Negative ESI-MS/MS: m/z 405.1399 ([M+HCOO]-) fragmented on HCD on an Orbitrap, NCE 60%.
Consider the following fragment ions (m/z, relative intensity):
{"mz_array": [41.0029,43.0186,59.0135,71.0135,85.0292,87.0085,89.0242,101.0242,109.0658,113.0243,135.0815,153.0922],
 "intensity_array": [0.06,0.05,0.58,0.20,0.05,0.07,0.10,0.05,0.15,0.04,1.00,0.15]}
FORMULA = C16H24O9
CLASS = Lipids and lipid-like molecules > Prenol lipids > Terpene glycosides
SMILES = CC1CCC2C(C(=O)O)=COC(OC3OC(CO)C(O)C(O)C3O)C12
REPORTED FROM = Argylia radiata, Nepeta cataria, Pedicularis verticillata, Pedicularis kansuensis and 4 more
